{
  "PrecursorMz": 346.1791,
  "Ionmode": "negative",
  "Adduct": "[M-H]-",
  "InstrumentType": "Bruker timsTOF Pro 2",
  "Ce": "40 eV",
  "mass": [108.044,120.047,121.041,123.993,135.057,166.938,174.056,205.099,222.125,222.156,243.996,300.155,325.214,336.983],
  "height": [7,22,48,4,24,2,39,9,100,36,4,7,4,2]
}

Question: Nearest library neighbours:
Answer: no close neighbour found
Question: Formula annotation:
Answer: C18H25N3O4
Question: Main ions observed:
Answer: 222.125 C11H16N3O2-; 205.099 C11H13N2O2-; 174.056 C10H8NO2-; 135.057 C7H7N2O-; 121.041 C6H5N2O-; 120.047 C7H6NO-
Question: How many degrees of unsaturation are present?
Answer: 8
Question: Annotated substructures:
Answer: amide; alcohol
Question: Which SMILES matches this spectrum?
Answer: O=C(CC1=CCOCC1)NCC1CC(c2nc(C3CC3)no2)CC1O
